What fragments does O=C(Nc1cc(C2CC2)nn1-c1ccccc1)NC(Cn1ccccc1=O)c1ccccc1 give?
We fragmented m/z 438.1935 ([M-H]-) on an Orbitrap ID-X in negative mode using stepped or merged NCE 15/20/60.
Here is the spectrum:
343.1566:759[C21H19N4O-] 198.1034:999[C12H12N3-] 118.0658:32[C8H8N-] 94.0293:717[C5H4NO-]
